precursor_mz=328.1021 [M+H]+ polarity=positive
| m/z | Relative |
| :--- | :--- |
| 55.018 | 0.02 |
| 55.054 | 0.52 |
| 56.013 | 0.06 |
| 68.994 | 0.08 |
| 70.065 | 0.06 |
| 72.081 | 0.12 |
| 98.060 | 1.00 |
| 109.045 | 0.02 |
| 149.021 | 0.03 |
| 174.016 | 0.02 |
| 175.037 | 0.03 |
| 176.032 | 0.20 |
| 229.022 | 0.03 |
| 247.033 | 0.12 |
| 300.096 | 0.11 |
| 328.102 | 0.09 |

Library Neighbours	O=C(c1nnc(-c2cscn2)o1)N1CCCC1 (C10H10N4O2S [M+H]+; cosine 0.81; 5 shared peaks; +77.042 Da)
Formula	C13H12F3N5O2
Fragments	98.060 C5H8NO+, 72.081 C4H10N+, 70.065 C4H8N+, 68.994 CF3+, 56.013 C2H2NO+, 55.054 C4H7+
Diagnostic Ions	70.065 = pyrrolinium (proline/pyrrolidine immonium)
Rdbe	9
Smiles	O=C(c1nnn(-c2ccc(OC(F)(F)F)cc2)n1)N1CCCC1
Instrument	Orbitrap ID-X
Collision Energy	NCE 20/30/60 merged
